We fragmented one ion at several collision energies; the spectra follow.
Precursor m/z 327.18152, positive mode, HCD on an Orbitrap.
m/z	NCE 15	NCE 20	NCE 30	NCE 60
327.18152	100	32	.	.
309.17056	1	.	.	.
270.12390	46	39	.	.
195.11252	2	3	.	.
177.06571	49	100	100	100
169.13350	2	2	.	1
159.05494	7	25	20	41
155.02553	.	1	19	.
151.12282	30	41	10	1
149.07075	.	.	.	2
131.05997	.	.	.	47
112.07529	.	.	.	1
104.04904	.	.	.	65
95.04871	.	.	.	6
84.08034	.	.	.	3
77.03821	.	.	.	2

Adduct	[M+H]+
Fragments	270.12390 C15H16N3O2+, 159.05494 C9H7N2O+, 151.12282 C9H15N2+, 131.05997 C8H7N2+, 104.04904 C7H6N+
Formula	C18H22N4O2
Smiles	Cc1cc(C(=O)N2CCCC(C(=O)NC3CC3)C2)c2[nH]ncc2c1
